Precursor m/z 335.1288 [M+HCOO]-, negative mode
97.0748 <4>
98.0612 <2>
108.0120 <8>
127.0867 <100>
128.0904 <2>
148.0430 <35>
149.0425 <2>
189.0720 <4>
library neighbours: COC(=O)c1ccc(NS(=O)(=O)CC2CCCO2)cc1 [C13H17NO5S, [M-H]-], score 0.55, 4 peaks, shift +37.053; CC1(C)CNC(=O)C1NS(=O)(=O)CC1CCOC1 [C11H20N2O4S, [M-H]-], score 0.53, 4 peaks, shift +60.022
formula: C12H22N2O4S
smiles: CCS(=O)(=O)N1CCCC(C(=O)NC2CC(O)C2)C1
instrument: Bruker timsTOF Pro 2
collision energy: 60 eV
ccs: 175.0
